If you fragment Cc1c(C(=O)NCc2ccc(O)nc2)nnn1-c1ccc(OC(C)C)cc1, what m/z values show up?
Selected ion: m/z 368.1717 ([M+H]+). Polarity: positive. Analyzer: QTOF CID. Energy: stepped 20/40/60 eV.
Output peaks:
intense (> 30 %): 108.0455 [C6H6NO+], 174.0561, 261.1362 [C13H17N4O2+] | moderate (5–30 %): 133.0404 [C7H5N2O+], 146.0612, 148.0767, 151.0512 [C7H7N2O2+], 244.1091 [C13H14N3O2+], 368.1733 [C19H22N5O3+] | faint (≤ 5 %): 80.0509 [C5H6N+], 91.0427 [C6H5N+], 91.0554 [C7H7+], 117.0582, 118.0662, 133.0533, 134.0606, 176.1080, 273.1353 [C14H17N4O2+]
